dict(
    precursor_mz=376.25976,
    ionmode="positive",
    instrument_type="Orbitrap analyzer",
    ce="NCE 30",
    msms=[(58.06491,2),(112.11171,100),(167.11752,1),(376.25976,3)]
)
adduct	[M+H]+
formula	C21H33N3O3
precursor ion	C21H34N3O3+
fragments	112.11171 C7H14N+
smiles	COc1ccc(OC)c(CC(=O)N2CCN(CC3CCCCN3C)CC2)c1
